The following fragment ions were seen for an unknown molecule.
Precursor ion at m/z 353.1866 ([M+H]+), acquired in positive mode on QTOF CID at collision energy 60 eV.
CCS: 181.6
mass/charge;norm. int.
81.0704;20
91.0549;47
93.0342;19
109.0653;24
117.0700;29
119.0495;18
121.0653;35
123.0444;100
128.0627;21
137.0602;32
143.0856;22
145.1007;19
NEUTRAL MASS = 352.1787
PRECURSOR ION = C21H25N2O3+
FRAGMENTS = 123.0444 C7H7O2+, 121.0653 C8H9O+, 91.0549 C7H7+
DIAGNOSTIC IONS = 91.0549 = benzyl/tropylium
FORMULA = C21H24N2O3
RDBE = 11
GROUPS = phenol; urea; benzene ring
SMILES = CC1(CNC(=O)N2CCOc3cc(O)ccc3C2)Cc2ccccc2C1
